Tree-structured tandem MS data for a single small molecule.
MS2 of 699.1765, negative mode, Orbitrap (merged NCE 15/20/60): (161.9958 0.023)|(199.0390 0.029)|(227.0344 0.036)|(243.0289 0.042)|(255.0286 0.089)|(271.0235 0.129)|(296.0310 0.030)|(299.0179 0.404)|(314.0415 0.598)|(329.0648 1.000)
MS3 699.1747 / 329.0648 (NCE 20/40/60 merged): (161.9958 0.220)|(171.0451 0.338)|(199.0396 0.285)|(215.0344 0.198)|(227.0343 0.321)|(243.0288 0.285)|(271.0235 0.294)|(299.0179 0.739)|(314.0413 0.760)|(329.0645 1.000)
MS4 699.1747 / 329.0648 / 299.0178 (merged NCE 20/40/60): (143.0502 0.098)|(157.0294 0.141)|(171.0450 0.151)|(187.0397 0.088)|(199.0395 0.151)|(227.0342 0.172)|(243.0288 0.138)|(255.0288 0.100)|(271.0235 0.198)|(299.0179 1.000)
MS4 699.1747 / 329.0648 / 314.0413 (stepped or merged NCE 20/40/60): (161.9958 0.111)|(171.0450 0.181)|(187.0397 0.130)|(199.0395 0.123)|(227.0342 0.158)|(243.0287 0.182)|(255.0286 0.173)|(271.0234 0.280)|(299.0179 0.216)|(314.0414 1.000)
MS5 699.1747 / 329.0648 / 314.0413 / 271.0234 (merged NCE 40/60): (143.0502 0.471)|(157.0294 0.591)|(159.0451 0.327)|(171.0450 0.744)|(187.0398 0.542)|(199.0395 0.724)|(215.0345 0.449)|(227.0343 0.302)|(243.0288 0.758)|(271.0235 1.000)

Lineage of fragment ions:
C30H35O19-, minus C13H22O12 gives C17H13O7-, minus C2H6 gives C15H7O7-
C30H35O19-, minus C13H22O12 gives C17H13O7-, minus CH3 gives C16H10O7-, minus C2H3O gives C14H7O6-
1. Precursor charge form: [M+HCOO]-
2. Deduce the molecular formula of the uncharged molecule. C29H34O17
3. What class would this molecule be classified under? Phenylpropanoids and polyketides > Isoflavonoids > Isoflavonoid O-glycosides
4. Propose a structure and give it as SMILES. COc1cc2occ(-c3ccc(OC4OC(COC5OC(CO)C(O)C(O)C5O)C(O)C(O)C4O)c(O)c3)c(=O)c2c(OC)c1O
